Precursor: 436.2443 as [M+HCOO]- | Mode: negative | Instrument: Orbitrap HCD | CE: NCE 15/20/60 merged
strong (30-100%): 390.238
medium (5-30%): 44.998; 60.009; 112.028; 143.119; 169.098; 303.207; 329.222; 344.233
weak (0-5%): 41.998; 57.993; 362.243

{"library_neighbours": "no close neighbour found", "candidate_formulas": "C16H34ClN7O2 (-0.4 ppm), C19H35F2N3OS (-2.0 ppm), C21H33N3O4 (-2.6 ppm), C19H32F3N3O2 (+3.7 ppm), C24H35ClFN (+4.8 ppm); 16 CHNOPSFCl formulas within 5 ppm", "formula": "C21H33N3O4", "diagnostic_ions": "41.998 = cyanate", "class": "Hybrid peptides", "smiles": "c1ccc(CCCC(C(=O)NC(C(=O)NC)C(C)(C)C)C(C)N(O)C=O)cc1"}
